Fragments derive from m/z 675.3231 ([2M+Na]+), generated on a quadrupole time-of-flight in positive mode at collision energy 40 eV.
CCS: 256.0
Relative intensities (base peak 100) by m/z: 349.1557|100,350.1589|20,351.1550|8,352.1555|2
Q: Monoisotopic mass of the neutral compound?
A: 326.1664
Q: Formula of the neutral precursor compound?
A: C16H26N2O3S
Q: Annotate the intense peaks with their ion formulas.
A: 349.1557 C16H26N2NaO3S+
